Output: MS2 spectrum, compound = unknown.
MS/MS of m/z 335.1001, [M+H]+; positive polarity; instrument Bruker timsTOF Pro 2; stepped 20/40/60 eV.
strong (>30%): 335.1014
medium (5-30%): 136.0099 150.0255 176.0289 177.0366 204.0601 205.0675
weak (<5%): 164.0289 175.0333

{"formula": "C15H18N4OS2", "smiles": "O=C(C1CCCN1c1ncnc2ccsc12)N1CCSCC1"}
